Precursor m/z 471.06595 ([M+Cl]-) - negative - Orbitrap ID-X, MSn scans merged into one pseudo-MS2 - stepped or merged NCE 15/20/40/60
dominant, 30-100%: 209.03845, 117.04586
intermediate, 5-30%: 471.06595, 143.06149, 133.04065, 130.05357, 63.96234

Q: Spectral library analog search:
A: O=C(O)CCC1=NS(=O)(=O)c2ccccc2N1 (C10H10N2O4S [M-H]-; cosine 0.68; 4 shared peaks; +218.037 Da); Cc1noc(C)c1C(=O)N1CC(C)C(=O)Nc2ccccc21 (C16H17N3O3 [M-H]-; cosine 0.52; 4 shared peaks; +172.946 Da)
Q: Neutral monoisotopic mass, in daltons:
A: 436.0972
Q: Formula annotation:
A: C19H21ClN4O4S
Q: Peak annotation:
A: 209.03845 C9H9N2O2S-; 143.06149 C9H7N2-; 133.04065 C7H5N2O-; 130.05357 C8H6N2-; 117.04586 C7H5N2-; 63.96234 O2S-
Q: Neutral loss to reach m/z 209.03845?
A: C10H12Cl2N2O2
Q: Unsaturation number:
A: 11
Q: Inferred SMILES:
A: c1(OC)ccc(Cl)cc1NC(=O)NCCN1c2ccccc2N(C2CC2)S1(=O)=O
